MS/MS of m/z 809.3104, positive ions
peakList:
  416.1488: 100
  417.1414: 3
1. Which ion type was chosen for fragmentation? [2M+Na]+
2. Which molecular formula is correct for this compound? C21H20FN5O2
3. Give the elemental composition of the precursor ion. C42H40F2N10NaO4+
4. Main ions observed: 416.1488 C21H20FN5NaO2+
5. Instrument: Bruker timsTOF Pro 2
6. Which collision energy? 20 eV
7. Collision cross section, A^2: 269.1
